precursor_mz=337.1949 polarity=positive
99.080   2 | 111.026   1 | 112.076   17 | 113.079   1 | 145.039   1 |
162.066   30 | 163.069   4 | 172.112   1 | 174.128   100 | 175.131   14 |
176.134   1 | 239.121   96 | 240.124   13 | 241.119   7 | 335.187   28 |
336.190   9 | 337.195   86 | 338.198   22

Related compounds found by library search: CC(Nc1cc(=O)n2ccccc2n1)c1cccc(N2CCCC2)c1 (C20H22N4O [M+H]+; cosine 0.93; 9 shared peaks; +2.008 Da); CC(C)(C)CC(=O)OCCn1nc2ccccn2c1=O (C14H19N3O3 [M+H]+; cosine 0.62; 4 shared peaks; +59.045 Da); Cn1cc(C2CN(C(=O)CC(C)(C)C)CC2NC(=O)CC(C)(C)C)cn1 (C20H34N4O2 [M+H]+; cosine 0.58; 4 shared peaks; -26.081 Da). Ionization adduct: [M+H]+. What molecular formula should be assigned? C18H28N2O2S. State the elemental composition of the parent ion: C18H29N2O2S+. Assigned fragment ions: 239.121 C12H19N2OS+; 162.066 C10H10O2+; 112.076 C6H10NO+. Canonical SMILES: CC(C)(C)CC(=O)N1CCC(C(=O)NCCc2cccs2)CC1. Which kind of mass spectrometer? Bruker timsTOF Pro 2. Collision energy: 20 eV. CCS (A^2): 182.4.
